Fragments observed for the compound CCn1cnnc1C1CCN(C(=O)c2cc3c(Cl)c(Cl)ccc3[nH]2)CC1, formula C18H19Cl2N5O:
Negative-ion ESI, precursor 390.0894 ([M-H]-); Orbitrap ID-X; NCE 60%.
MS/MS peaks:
41.9981	7	CNO-
69.0453	3
122.0718	3	C6H8N3-
147.0670	4	C7H7N4-
147.9953	11	C8H3ClN-
151.0983	18	C7H11N4-
182.9641	14	C8H3Cl2N-
183.9719	100	C8H4Cl2N-
204.0088	5
209.9877	2
211.9668	2	C9H4Cl2NO-
226.9777	5	C9H5Cl2N2O-
238.9778	2	C10H5Cl2N2O-
252.9934	2	C11H7Cl2N2O-
293.0250	3	C14H11Cl2N2O-
320.0357	7
390.0891	2	C18H18Cl2N5O-
